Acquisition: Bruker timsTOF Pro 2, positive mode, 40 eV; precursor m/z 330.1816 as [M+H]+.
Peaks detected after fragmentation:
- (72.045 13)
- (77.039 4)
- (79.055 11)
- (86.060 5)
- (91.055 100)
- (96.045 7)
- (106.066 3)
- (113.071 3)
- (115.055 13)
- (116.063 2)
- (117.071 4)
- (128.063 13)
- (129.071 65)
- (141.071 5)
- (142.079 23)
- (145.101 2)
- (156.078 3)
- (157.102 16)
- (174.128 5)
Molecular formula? C18H23N3O3
Assigned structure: Cc1noc(C)c1NC(=O)NC(c1ccccc1)C1(CO)CCC1
Annotated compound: 3-(3,5-dimethyl-1,2-oxazol-4-yl)-1-{[1-(hydroxymethyl)cyclobutyl](phenyl)methyl}urea
